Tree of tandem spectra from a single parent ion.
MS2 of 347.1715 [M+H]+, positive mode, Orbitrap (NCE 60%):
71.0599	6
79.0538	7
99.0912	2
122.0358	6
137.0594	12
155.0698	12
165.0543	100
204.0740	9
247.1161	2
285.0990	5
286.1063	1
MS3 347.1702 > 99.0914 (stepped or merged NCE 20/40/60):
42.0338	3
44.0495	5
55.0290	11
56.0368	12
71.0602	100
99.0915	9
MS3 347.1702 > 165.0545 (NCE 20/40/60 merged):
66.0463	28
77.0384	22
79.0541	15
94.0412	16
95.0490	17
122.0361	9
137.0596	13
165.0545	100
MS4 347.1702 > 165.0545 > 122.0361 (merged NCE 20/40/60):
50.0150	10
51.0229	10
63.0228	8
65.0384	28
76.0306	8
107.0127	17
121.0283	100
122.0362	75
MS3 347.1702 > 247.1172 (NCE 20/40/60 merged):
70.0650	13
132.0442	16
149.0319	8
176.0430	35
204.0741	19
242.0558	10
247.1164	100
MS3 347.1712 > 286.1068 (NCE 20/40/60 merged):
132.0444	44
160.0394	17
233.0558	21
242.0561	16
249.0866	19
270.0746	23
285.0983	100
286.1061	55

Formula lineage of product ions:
C17H23N4O4+ -(C8H14N4O)-> C9H9O3+ -(C2H3O)-> C7H6O2+
What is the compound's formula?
C17H22N4O4
Any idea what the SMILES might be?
c1c(C(=O)Nc2cnc(OCC)nc2N(C)C)ccc(OC)c1OC
